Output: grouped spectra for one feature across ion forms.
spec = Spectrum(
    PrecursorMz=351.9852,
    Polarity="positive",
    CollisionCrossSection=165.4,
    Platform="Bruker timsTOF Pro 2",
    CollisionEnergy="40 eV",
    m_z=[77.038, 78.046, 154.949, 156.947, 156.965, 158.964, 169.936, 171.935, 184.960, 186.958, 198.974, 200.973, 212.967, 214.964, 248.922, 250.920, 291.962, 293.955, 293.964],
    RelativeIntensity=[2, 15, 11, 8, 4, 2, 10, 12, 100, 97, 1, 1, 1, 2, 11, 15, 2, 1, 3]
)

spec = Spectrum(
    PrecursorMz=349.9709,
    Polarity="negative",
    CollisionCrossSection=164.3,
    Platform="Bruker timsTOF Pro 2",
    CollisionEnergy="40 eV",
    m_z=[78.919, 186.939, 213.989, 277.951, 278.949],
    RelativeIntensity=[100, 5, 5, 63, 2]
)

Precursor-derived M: 350.9779 from 351.9852 as [M+H]+; 350.9782 from 349.9709 as [M-H]-.
1. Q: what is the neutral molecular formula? C11H14BrNO5S
2. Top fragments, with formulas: from the [M-H]- precursor, 277.951 C8H9BrNO3S-, 78.919 Br-
3. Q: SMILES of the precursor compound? c1c(OC)cc(Br)cc1S(=O)(=O)N(C)CCC(=O)O
